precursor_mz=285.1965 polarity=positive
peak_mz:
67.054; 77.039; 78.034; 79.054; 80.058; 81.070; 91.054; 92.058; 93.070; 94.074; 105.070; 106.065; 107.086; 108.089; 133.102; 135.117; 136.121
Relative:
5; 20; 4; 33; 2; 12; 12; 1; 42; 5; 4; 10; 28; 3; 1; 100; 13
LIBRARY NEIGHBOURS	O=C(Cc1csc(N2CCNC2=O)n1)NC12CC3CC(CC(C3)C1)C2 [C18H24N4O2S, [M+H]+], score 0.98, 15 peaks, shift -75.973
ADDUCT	[M+H]+
NEUTRAL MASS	284.1889
FORMULA	C18H24N2O
FRAGMENTS	135.117 C10H15+; 107.086 C8H11+; 93.070 C7H9+; 79.054 C6H7+; 77.039 C6H5+
SMILES	CC(NC(=O)C12CC3CC(CC(C3)C1)C2)c1ccccn1
INSTRUMENT	Bruker timsTOF Pro 2
COLLISION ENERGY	60 eV
CCS	171.3
